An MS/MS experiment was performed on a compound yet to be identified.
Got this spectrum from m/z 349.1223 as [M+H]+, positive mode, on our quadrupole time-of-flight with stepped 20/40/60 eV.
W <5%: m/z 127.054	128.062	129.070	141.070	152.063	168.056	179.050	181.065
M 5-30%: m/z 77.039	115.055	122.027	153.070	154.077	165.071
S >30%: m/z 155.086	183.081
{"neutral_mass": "348.1144", "diagnostic_ions": "77.039 = phenyl", "formula": "C17H20N2O4S", "groups": "amide; sulfonamide; benzene ring", "smiles": "CN(CC(=O)NCc1ccccc1Oc1ccccc1)S(C)(=O)=O", "name": "2-(N-methylmethanesulfonamido)-N-[(2-phenoxyphenyl)methyl]acetamide"}
